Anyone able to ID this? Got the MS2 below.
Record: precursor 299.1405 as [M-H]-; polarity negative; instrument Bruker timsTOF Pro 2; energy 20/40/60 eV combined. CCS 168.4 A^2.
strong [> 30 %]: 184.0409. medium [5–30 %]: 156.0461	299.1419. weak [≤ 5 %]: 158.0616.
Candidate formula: C17H20N2O3
Can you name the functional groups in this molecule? amide, alcohol, benzene ring, pyridine
Assigned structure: CN(CC1CC(O)C1)C(=O)Cc1cc2ccccc2[nH]c1=O
Record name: N-methyl-2-(2-oxo-1,2-dihydroquinolin-3-yl)-N-{[(1s,3s)-3-hydroxycyclobutyl]methyl}acetamide
